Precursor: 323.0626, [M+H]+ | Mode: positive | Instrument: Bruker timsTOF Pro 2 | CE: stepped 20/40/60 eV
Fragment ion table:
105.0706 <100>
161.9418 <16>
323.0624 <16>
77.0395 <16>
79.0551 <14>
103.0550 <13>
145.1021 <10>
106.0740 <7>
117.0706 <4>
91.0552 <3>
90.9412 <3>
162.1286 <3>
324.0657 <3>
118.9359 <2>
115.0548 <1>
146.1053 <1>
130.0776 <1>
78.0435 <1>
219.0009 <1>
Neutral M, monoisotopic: 322.0543. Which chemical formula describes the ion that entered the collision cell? C15H16ClN2O2S+. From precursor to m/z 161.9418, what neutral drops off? C11H15N. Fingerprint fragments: 91.0552 = benzyl/tropylium; 77.0395 = phenyl. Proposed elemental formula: C15H15ClN2O2S. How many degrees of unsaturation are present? 9. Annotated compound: 4-chloro-3-hydroxy-N-(2-phenylethyl)-N-(prop-2-en-1-yl)-1,2-thiazole-5-carboxamide. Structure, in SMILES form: C=CCN(CCc1ccccc1)C(=O)c1snc(O)c1Cl.
